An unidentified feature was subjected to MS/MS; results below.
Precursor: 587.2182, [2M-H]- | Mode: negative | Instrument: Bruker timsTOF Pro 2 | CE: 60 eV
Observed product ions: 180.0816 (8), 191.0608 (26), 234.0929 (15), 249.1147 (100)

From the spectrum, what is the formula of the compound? C16H14N4O2. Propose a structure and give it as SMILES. Cc1c(C=Cc2cnnn2C)nc2ccccc2c1C(=O)O.
